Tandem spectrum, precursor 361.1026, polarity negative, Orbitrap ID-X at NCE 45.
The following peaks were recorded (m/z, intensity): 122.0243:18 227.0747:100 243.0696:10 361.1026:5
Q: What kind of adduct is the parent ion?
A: [M-H]-
Q: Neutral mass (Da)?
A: 362.1100
Q: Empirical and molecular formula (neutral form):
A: C18H19FN2O3S
Q: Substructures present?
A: amide; sulfonamide; benzene ring; pyrrolidine; aryl fluoride
Q: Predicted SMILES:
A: Cc1cc(C(=O)Nc2ccc(S(=O)(=O)N3CCCC3)cc2)ccc1F
